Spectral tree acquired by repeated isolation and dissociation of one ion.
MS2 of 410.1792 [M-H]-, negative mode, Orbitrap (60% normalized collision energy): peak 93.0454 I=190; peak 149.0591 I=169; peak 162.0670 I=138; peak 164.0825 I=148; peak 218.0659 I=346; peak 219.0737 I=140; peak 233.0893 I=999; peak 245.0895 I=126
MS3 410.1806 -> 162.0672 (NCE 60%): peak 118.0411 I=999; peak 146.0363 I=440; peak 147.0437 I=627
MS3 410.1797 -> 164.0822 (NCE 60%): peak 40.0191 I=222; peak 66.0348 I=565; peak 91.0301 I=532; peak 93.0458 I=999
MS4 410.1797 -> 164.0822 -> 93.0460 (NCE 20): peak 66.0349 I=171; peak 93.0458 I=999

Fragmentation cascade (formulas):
C22H22F2N5O- -(C14H14F2N2)-> C8H8N3O-
C22H22F2N5O- -(C14H12F2N2)-> C8H10N3O- -(C3H5NO)-> C5H5N2-
Determine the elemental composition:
C22H23F2N5O
Give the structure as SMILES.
c1(C(=O)N(C)C)cccnc1N1CCC(c2ncc(-c3ccc(F)c(F)c3)[nH]2)CC1
